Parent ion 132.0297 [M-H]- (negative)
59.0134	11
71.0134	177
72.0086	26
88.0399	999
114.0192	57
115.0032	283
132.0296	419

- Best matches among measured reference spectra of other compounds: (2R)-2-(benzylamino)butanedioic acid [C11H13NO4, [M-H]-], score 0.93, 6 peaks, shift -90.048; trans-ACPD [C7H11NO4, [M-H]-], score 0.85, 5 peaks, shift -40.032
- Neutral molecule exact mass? 133.0375
- Which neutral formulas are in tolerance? C4H7NO4 (-4.0 ppm)
- Formula: C4H7NO4
- Give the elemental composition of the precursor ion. C4H6NO4-
- Which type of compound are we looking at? Carboxylic acids and derivatives / Amino acids, peptides, and analogues
- NP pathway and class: Amino acids and Peptides; Small peptides; Aminoacids
- Structure, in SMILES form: C(N)(CC(=O)O)C(=O)O
- Isolated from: Caenorhabditis elegans, Homo sapiens, Escherichia coli, Chondria armata and others
- Which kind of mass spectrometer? Orbitrap ID-X
- Energy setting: NCE 20/30/60 merged
